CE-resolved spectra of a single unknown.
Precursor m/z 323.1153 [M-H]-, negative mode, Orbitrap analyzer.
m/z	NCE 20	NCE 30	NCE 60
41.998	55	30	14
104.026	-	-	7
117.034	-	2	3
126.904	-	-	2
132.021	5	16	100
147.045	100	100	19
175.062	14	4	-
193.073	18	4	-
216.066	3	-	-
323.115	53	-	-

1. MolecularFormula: C17H16N4O3
2. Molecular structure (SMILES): COc1cccc2cc(C(=O)NC3CN(c4cnccn4)C3)oc12
